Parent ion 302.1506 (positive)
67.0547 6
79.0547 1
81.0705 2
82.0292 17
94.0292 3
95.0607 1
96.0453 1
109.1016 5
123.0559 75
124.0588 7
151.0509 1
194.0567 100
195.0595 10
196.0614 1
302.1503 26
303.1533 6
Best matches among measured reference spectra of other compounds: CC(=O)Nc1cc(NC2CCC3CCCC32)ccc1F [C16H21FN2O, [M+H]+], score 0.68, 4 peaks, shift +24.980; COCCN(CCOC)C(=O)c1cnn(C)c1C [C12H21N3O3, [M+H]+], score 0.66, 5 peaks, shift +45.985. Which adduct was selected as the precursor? [M+H]+. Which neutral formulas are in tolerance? C9H25ClN5O2P (-0.4 ppm), C16H19N3O3 (+2.3 ppm), C16H19F4N (-6.8 ppm), C9H16FN9O2 (+7.4 ppm); 30 CHNOPSFCl formulas within 10 ppm. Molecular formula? C16H19N3O3. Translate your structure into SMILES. O=C(Cn1c(=O)oc2cccnc21)NCCC1=CCCCC1. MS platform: Bruker timsTOF Pro 2. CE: 20/40/60 eV combined. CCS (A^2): 170.0.
